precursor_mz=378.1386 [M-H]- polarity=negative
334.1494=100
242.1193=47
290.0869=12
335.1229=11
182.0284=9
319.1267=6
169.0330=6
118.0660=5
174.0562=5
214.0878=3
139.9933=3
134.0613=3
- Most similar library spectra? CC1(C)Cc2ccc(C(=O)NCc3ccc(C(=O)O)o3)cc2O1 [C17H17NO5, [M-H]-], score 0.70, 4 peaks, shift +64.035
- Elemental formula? C19H25NO5S
- Interpreted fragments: 335.1229 C17H21NO4S-, 334.1494 C18H24NO3S-, 319.1267 C17H21NO3S-, 290.0869 C15H16NO3S-, 242.1193 C15H16NO2-, 182.0284 C8H8NO2S-, 169.0330 C8H9O2S-, 118.0660 C8H8N-
- Structure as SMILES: CCS(=O)(=O)c1ccc(C(C)NC(=O)C2(C(=O)O)CC3(CCC3)C2)cc1
- Which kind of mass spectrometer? Bruker timsTOF Pro 2
- Which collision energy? 20/40/60 eV combined
- CCS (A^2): 197.9
